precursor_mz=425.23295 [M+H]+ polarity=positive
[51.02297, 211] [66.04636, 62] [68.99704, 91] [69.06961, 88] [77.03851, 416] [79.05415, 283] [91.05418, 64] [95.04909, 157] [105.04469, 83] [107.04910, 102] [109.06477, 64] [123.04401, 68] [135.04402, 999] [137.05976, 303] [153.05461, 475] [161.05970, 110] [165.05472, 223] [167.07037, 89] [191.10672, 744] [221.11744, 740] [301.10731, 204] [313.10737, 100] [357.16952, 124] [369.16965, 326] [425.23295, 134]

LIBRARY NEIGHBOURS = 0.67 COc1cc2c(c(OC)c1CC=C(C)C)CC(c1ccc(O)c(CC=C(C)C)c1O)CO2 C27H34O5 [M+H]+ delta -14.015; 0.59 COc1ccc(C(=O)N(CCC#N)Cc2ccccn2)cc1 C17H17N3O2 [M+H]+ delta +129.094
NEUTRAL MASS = 424.2250
FORMULA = C26H32O5
CLASS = Phenylpropanoids and polyketides > Isoflavonoids > O-methylated isoflavonoids
NP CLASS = Shikimates and Phenylpropanoids; Isoflavonoids; Isoflavanones
SMILES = COc1c(CC=C(C)C)c(O)cc2c1CC(c1ccc(O)c(CC=C(C)C)c1O)CO2
NAME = Licoricidin
MAIN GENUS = Glycyrrhiza
INSTRUMENT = Orbitrap ID-X, MSn scans merged into one pseudo-MS2
COLLISION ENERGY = NCE 15/20/40/60 merged
